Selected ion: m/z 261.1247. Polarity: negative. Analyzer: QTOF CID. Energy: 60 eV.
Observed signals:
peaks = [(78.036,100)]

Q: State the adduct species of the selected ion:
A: [M-H]-
Q: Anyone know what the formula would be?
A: C14H18N2O3
Q: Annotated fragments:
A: 78.036 C5H4N-
Q: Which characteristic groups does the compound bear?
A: carboxylic acid; amide; pyridine
Q: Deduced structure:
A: O=C(O)CC1CCCN(C(=O)c2ccncc2)CC1
Q: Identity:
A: 2-[1-(pyridine-4-carbonyl)azepan-4-yl]acetic acid
